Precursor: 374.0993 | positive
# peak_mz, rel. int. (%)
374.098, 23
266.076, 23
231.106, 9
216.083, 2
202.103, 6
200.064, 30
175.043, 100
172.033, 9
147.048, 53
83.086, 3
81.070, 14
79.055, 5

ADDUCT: [M+H]+
FORMULA: C17H21ClFNO3S
PRECURSOR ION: C17H22ClFNO3S+
SMILES: Clc1cc(F)c(C)c2c1N(C(=O)CC1CCCS(=O)(=O)C1)CCC2
NAME: 3-[2-(8-chloro-6-fluoro-5-methyl-1,2,3,4-tetrahydroquinolin-1-yl)-2-oxoethyl]-1lambda6-thiane-1,1-dione
INSTRUMENT: Bruker timsTOF Pro 2
COLLISION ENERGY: 20/40/60 eV combined
CCS: 180.3
